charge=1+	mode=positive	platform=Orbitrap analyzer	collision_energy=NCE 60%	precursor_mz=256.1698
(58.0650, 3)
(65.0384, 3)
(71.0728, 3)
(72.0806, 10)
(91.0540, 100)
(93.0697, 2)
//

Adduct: [M]+
Formula: C17H22NO+
Smiles: C[N+](C)(CCOc1ccccc1)Cc1ccccc1
Name: Bephenium
